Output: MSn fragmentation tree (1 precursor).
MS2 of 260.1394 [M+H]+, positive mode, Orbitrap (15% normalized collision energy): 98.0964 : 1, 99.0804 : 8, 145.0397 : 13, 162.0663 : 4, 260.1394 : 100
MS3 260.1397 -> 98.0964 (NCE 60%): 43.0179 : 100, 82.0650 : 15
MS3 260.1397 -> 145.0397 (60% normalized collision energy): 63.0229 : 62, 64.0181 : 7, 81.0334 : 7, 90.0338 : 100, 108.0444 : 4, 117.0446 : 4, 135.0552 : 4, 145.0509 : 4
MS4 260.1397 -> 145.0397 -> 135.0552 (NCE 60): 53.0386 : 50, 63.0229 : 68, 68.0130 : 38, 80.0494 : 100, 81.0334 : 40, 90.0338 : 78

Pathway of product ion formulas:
C14H18N3O2+ -(C8H6N2O2)-> C6H12N+
C14H18N3O2+ -(C6H13NO)-> C8H5N2O+
From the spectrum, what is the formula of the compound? C14H17N3O2. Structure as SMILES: C1COC(C)C1(C)NC(=O)c1cccc2[nH]ncc12.
